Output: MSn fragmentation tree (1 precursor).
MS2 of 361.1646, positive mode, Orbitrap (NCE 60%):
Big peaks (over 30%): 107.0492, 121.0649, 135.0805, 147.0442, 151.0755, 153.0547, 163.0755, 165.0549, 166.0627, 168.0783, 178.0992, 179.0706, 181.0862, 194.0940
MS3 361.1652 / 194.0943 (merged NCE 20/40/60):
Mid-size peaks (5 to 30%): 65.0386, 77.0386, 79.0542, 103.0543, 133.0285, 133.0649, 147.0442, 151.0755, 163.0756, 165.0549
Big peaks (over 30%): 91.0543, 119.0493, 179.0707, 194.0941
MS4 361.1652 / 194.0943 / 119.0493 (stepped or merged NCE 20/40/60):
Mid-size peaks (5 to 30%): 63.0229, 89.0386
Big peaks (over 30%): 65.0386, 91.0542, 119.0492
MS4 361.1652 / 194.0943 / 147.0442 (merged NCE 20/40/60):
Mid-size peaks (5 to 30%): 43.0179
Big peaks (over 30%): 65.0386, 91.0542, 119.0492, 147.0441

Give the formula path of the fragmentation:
C20H25O6+, minus C9H11O3 gives C11H14O3+, minus C3H7O2 gives C8H7O+
C20H25O6+, minus C9H11O3 gives C11H14O3+, minus C2H7O gives C9H7O2+
adduct	[M+H]+
formula	C20H24O6
smiles	COc1cc(C=O)ccc1OC(C)Cc1cc(OC)c(OC)c(OC)c1
name	3-methoxy-4-[1-(3,4,5-trimethoxyphenyl)propan-2-yloxy]benzaldehyde
